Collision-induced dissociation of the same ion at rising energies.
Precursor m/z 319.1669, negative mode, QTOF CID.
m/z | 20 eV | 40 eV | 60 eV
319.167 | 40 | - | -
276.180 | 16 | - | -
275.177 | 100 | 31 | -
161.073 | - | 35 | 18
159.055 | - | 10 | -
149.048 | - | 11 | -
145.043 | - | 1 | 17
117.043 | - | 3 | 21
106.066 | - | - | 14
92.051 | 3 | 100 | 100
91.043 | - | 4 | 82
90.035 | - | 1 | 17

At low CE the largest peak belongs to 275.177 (C16H23N2O2-); by high CE, 92.051 (C6H6N-) is largest.
1. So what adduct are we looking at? [M-H]-
2. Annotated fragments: 275.177 C16H23N2O2-, 161.073 C9H9N2O-, 159.055 C9H7N2O-, 149.048 C8H7NO2-, 145.043 C8H5N2O-, 106.066 C7H8N-, 92.051 C6H6N-, 91.043 C6H5N-
3. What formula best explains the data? C17H24N2O4
4. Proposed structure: CCCC1(COC)CCCN1C(=O)c1cc(C(=O)O)cnc1C
